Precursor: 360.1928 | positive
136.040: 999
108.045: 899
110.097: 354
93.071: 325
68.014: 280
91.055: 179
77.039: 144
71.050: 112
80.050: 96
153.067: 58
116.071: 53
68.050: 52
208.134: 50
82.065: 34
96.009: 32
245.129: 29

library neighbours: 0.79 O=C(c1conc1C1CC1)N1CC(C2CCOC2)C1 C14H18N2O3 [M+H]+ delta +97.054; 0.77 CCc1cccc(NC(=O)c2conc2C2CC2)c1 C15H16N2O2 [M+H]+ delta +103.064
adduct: [M+H]+
candidate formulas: C19H31ClFNS (+1.5 ppm), C11H27ClFN7O3 (+2.0 ppm), C19H25N3O4 (+2.8 ppm), C12H22FN9O3 (+7.1 ppm); 49 CHNOPSFCl formulas within 10 ppm
formula: C19H25N3O4
smiles: COC1(C(=O)NC2CC3CCC(C2)N3C(=O)c2conc2C2CC2)CC1
instrument: Bruker timsTOF Pro 2
collision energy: 40 eV
ccs: 190.4
